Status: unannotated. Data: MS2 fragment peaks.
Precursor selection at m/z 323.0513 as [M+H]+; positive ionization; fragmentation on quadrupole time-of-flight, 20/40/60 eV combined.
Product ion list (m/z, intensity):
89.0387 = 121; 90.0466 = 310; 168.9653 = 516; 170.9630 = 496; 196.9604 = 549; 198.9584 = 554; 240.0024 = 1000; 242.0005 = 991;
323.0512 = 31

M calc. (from [M+H]+): 323.0513 - 1.0073 = 322.0440 Da
Allowing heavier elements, C13H15BrN4O fits at +3.4 ppm (RDBE 8).
What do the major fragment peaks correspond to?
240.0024 C10H11BrNO+, loss of C3H5N3
196.9604 C8H6BrO+, loss of C5H10N4
168.9653 C7H6Br+, loss of C6H10N4O
90.0466 C7H6+, loss of C6H10BrN4O
89.0387 C7H5+, loss of C6H11BrN4O
We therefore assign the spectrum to Cc1ccc(Br)cc1C(=O)NCCn1cnnc1C, a compound of formula C13H15BrN4O.
